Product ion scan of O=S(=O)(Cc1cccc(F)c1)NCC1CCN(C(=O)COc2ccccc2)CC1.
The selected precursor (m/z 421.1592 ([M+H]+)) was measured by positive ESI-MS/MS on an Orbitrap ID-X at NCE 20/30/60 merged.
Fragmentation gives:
INTENSE: 109.044 [C7H6F+],421.159 [C21H26FN2O4S+]. MODERATE: 96.080 [C6H10N+],98.096 [C6H12N+],107.049 [C7H7O+],312.176,340.170,357.197.
